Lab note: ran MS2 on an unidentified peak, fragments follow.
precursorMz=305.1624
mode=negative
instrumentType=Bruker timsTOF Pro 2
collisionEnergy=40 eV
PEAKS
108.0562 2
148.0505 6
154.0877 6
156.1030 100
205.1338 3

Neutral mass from [M-H]-: 305.1624 + 1.0073 = 306.1697 Da.
Q: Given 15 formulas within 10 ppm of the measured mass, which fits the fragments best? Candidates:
C15H22N4O3 +1.6 ppm, 100%
C13H27N2O4P -3.8 ppm, 97%
C9H23N8O2P +5.0 ppm, 100%
Result: C15H22N4O3 (+1.6 ppm, RDBE 7). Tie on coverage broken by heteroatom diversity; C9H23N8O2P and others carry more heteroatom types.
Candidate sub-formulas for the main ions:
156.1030 C8H14NO2-, loss of C7H7N3O
154.0877 C8H12NO2-, loss of C7H9N3O
148.0505 C7H6N3O-, loss of C8H15NO2
Bond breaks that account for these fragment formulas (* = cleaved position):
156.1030 *N1CCCC(CCC(=O)O)C1
154.0877 *N1CCCC(CCC(=O)O)C1
148.0505 *C(=O)Cn1cc(C2CC2)nn1
Candidate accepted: O=C(O)CCC1CCCN(C(=O)Cn2cc(C3CC3)nn2)C1, C15H22N4O3.
